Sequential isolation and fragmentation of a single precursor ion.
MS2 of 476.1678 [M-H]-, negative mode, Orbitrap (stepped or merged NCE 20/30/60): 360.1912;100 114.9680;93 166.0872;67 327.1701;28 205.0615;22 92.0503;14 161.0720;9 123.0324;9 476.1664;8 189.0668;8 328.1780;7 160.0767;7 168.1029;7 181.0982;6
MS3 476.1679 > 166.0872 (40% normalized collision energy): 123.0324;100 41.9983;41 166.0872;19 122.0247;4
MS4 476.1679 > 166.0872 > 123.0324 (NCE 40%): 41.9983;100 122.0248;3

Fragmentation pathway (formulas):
C23H30N3O4S2- -(C14H18N2O2S2)-> C9H12NO2- -(C3H7)-> C6H5NO2-
{"formula": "C23H31N3O4S2", "class": "Organic acids and derivatives > Carboxylic acids and derivatives > Amino acids, peptides, and analogues", "smiles": "CNC(=O)C(Cc1ccccc1)NC(=O)C(CC(C)C)C(CSc1cccs1)C(=O)NO", "name": "batimastat"}
